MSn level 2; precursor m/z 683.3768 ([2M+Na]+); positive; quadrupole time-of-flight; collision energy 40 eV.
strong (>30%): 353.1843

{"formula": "C19H26N2O3", "fragments": "353.1843 C19H26N2NaO3+"}
